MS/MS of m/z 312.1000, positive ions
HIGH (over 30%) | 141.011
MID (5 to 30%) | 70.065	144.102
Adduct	[M+H]+
Formula	C15H18ClNO4
Smiles	N1(C(=O)Cc2ccc(O)cc2Cl)CCCC1C(=O)OCC
Instrument	Bruker timsTOF Pro 2
Collision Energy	40 eV
Ccs	170.0
